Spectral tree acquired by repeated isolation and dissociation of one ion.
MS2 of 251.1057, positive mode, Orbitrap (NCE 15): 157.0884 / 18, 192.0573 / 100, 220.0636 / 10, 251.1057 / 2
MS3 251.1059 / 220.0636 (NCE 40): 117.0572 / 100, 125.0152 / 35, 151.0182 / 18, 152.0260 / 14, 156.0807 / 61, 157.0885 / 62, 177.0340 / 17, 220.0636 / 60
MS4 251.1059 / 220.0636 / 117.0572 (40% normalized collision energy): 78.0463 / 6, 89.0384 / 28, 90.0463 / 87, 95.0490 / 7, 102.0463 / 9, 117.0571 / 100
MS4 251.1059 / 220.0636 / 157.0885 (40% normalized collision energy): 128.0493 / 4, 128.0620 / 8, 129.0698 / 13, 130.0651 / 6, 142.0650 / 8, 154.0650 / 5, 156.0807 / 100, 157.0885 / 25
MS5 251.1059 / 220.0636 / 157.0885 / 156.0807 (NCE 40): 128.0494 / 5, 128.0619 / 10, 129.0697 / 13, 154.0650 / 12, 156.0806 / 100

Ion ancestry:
C12H16ClN4+, minus CH5N gives C11H11ClN3+
Adduct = [M+H]+
Formula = C12H15ClN4
Smiles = CNC(C)c1cn(-c2ccc(Cl)cc2C)nn1
